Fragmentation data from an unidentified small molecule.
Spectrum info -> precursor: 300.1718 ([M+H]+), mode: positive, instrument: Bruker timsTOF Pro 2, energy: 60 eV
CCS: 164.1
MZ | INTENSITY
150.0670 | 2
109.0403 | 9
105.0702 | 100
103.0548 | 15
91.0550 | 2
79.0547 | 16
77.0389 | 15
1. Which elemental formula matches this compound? C17H21N3O2
2. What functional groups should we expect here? amide, methoxy, benzene ring, pyrimidine
3. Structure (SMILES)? COc1nccc(C(=O)N(C)C(C)Cc2ccc(C)cc2)n1
